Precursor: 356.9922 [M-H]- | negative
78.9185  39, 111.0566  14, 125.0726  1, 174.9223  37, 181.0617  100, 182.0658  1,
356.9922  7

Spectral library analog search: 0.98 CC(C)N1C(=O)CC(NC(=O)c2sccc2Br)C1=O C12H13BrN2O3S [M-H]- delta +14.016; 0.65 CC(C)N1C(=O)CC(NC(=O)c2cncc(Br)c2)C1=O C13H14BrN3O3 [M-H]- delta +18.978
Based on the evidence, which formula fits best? C13H15BrN2O3S
Structure, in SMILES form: Brc1c(C)csc1C(=O)NC1CC(=O)N(C(C)C)C1=O
Instrument: Bruker timsTOF Pro 2
Collision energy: stepped 20/40/60 eV
CCS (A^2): 174.5
